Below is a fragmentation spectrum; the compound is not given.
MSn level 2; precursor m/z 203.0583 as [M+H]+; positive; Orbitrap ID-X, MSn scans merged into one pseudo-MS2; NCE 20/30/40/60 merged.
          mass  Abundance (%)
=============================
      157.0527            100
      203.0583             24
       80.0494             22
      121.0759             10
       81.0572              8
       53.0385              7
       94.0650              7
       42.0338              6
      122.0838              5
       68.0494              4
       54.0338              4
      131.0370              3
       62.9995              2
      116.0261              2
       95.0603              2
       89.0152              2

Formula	C8H11ClN2O2
Groups	carboxylic acid; pyrazole; aryl chloride
Smiles	Cc1nn(C(C)C(=O)O)c(C)c1Cl
